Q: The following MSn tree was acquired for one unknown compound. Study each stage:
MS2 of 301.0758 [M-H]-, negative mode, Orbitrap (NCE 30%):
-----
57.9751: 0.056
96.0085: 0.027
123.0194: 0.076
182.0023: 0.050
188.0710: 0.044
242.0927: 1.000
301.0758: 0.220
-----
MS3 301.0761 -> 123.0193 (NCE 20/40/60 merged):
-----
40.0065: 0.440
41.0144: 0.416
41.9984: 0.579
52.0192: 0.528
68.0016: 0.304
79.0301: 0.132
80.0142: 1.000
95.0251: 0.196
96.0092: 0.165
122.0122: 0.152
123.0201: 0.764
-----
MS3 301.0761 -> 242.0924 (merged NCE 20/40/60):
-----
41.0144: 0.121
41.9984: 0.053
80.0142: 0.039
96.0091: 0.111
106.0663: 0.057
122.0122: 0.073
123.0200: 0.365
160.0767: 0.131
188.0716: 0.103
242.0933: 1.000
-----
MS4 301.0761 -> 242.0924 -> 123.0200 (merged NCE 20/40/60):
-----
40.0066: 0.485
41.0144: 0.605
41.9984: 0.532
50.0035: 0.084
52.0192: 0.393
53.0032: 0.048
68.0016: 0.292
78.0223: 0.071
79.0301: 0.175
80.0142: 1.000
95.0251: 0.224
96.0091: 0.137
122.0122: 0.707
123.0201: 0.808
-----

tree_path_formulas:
C14H13N4O2S- -(C9H10N2S)-> C5H3N2O2-
C14H13N4O2S- -(CHNS)-> C13H12N3O2- -(C8H9N)-> C5H3N2O2-
formula	C14H14N4O2S
smiles	s1cnnc1NC(=O)C1CC(=O)N(c2ccc(C)cc2)C1
